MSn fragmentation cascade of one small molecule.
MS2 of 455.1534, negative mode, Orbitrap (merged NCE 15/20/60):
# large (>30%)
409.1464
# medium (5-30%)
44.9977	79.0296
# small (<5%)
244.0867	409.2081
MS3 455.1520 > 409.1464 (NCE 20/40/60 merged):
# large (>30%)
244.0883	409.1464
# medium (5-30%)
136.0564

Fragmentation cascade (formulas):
C23H21F2N4O4- -(CH2O2)-> C22H19F2N4O2-
ADDUCT	[M+HCOO]-
FORMULA	C22H20F2N4O2
CLASS	Organoheterocyclic compounds > Diazines > Pyrimidines and pyrimidine derivatives
SMILES	c1cc(F)c(C)cc1CNC(=O)c1cc(C(=O)NCc2ccc(F)c(C)c2)ncn1
